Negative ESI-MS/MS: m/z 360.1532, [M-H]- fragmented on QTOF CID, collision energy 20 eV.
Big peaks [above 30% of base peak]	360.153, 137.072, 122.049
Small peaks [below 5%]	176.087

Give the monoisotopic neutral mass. 361.1602. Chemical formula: C19H21F2N3O2. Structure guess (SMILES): COc1ccc(NC(=O)N2CCCC(c3cc(F)ccc3F)C2)c(C)n1.
